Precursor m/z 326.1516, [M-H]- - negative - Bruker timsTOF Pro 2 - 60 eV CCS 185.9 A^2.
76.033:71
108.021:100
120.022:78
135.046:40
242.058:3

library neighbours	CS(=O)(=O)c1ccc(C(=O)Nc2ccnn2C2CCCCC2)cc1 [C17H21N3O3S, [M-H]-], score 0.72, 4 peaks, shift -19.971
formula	C18H21N3O3
smiles	COC(=O)c1ccc(C(=O)Nc2ccnn2C2CCCCC2)cc1
